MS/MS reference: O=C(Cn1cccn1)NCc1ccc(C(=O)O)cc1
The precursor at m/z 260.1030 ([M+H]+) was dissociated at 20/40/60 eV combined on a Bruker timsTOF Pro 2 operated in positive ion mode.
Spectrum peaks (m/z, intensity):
high [over 30%]	107.050 [C7H7O+] 135.045 [C8H7O2+]
mid [5 to 30%]	77.039 [C6H5+] 81.045 [C4H5N2+] 215.082 242.093 [C13H12N3O2+] 260.103 [C13H14N3O3+]
low [up to 5%]	79.054 [C6H7+] 203.082
Ion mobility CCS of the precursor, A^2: 164.8
